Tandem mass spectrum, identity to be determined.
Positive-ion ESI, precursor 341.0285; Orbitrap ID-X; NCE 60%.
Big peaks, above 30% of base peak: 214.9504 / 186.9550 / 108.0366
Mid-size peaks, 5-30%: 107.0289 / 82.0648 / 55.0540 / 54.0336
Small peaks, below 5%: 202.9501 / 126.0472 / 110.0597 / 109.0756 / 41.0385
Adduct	[M+H]+
Precursor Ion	C14H15BrFN2O2+
Fragments	214.9504 C8H5BrFO+; 202.9501 C7H5BrFO+; 186.9550 C7H5BrF+; 108.0366 C7H5F+; 107.0289 C7H4F+; 82.0648 C5H8N+; 54.0336 C3H4N+
Formula	C14H14BrFN2O2
Smiles	c1c(F)cc(C(=O)NCc2coc(CC)n2)c(C)c1Br
